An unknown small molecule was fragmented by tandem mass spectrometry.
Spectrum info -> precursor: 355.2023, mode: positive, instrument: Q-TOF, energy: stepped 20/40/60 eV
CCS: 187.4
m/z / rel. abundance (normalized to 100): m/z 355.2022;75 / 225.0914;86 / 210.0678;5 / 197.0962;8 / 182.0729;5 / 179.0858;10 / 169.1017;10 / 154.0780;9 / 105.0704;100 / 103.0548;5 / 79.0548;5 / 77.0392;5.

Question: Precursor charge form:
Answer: [M+H]+
Question: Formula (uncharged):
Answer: C21H26N2O3
Question: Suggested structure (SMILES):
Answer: Cc1cccc(COc2cccc(C(=O)N3CC(O)C(N(C)C)C3)c2)c1
